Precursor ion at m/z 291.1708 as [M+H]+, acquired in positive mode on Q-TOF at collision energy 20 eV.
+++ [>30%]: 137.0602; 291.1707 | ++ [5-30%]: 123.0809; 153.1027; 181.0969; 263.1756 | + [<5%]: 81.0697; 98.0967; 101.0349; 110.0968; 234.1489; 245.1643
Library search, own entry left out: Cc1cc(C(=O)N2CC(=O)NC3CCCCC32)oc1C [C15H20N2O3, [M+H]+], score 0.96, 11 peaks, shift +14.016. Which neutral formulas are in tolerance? C9H22N8OS (-0.7 ppm), C16H22N2O3 (+1.7 ppm), C15H27ClO3 (-4.6 ppm); 14 CHNOPSFCl formulas within 10 ppm. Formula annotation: C16H22N2O3. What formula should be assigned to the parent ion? C16H23N2O3+. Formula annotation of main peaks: 263.1756 C15H23N2O2+; 181.0969 C9H13N2O2+; 153.1027 C8H13N2O+; 137.0602 C8H9O2+; 123.0809 C8H11O+. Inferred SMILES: CCc1oc(C(=O)N2CC(=O)NC3CCCCC32)cc1C.
